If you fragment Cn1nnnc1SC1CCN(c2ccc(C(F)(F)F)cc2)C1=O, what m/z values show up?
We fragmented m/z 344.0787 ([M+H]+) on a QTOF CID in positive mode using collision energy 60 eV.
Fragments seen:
mz,intensity
145.0265,100
172.0376,37
174.0530,26
198.0532,18
130.0652,10
166.0469,7
188.0690,5
180.0624,5
127.0360,5
228.0621,4
200.0688,3
73.0110,3
117.0581,3
95.0296,2
185.0447,2
CCS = 174.9
